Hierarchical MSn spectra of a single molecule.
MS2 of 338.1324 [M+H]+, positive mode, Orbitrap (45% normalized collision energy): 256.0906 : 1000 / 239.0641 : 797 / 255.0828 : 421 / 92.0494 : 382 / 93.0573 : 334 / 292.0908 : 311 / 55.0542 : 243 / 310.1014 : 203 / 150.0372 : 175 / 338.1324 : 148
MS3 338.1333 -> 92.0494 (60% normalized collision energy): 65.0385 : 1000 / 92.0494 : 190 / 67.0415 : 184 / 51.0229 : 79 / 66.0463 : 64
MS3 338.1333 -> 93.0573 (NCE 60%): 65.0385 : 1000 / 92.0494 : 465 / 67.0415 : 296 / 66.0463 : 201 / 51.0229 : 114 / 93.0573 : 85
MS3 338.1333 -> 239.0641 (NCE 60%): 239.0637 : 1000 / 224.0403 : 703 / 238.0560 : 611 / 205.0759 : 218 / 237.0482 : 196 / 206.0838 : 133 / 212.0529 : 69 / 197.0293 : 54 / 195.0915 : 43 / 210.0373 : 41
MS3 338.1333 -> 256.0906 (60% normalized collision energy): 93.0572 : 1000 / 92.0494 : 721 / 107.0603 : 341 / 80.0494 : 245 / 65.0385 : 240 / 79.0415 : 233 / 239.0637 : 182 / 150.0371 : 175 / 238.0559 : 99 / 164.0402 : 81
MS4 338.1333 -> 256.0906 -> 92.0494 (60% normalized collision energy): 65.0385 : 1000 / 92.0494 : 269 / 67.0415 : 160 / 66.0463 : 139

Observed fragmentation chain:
C19H20N3OS+ -(C13H14N2OS)-> C6H6N+
C19H20N3OS+ -(C13H13N2OS)-> C6H7N+
C19H20N3OS+ -(C5H9NO)-> C14H11N2S+
C19H20N3OS+ -(C5H6O)-> C14H14N3S+ -(C8H8N2S)-> C6H6N+
{"formula": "C19H19N3OS", "smiles": "Cc1cccc2sc(N(Cc3cccnc3)C(=O)C3CCC3)nc12"}
